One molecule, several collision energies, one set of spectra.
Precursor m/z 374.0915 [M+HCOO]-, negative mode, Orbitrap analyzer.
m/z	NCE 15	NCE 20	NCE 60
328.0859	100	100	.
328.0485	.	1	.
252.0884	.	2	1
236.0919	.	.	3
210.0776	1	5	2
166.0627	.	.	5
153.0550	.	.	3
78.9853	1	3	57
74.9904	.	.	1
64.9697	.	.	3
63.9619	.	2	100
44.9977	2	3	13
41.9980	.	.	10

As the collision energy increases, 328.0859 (C14H18NO6S-) gives way to 63.9619 (O2S-) as the dominant ion.
Formula	C14H19NO6S
Smiles	COc1cc(C(=O)NC2CCS(=O)(=O)C2)cc(OC)c1OC
